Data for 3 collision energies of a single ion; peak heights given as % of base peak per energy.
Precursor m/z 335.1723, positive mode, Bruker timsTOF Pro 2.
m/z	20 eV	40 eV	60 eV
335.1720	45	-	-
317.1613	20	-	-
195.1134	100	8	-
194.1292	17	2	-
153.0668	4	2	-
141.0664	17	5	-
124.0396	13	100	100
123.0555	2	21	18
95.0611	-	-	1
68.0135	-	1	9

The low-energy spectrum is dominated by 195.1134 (C10H15N2O2+), the high-energy spectrum by 124.0396 (C6H6NO2+).
Precursor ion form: [M+H]+
Write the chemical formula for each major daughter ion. 317.1613 C16H21N4O3+, 195.1134 C10H15N2O2+, 194.1292 C10H16N3O+, 141.0664 C6H9N2O2+, 124.0396 C6H6NO2+, 123.0555 C6H7N2O+
Predicted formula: C16H22N4O4
Top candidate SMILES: CCc1ocnc1C(=O)NCC(CC)NC(=O)c1ncoc1CC
